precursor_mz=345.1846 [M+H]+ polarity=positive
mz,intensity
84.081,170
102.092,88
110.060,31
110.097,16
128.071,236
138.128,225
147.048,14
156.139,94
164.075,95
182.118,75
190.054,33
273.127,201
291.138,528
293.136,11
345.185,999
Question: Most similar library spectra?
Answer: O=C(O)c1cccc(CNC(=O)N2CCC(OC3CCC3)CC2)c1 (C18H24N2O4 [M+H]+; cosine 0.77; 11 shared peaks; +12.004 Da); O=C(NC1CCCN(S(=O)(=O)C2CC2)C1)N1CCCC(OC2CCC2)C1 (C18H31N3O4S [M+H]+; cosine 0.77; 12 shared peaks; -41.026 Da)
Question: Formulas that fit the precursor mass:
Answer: C14H22F2N6O2 (+0.3 ppm), C16H25F5O2 (-0.4 ppm), C16H28N2O4S (+1.0 ppm), C11H29ClN6O2S (+3.5 ppm), C18H26F2O4 (-7.5 ppm); 49 CHNOPSFCl formulas within 10 ppm
Question: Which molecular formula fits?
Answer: C16H28N2O4S
Question: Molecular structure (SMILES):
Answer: O=C(NCC1CCCS(=O)(=O)C1)N1CCC(OCC2CC2)CC1
Question: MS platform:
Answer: Bruker timsTOF Pro 2
Question: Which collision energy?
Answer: 20 eV
Question: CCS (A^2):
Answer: 187.4
